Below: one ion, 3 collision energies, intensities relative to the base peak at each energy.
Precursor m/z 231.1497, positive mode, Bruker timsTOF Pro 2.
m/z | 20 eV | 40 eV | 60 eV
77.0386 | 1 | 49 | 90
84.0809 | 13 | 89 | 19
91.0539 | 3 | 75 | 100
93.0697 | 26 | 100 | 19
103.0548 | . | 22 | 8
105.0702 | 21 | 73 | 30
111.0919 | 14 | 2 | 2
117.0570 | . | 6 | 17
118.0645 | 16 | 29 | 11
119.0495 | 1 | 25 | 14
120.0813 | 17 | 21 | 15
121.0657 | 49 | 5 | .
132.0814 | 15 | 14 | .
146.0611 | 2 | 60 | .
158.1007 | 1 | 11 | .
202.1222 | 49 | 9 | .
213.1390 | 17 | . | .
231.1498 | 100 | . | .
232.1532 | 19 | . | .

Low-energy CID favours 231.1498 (C14H19N2O+), whereas high-energy CID favours 91.0539 (C7H7+).
Ion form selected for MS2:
[M+H-H2O]+
Which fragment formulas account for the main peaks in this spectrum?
213.1390 C14H17N2+; 202.1222 C13H16NO+; 146.0611 C9H8NO+; 132.0814 C9H10N+; 121.0657 C8H9O+; 120.0813 C8H10N+; 119.0495 C8H7O+; 118.0645 C8H8N+
Neutral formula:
C14H20N2O2
What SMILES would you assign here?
O=C(NCc1ccccc1CO)C1CCCNC1
What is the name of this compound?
N-{[2-(hydroxymethyl)phenyl]methyl}piperidine-3-carboxamide
